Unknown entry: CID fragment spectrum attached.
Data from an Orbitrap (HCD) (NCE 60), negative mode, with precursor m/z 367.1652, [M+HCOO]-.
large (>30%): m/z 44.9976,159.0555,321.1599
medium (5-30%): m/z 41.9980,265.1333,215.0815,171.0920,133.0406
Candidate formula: C20H22N2O2. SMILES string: Cc1cc(C)cc(C(=O)Nc2cccc(N3CCCCC3=O)c2)c1.
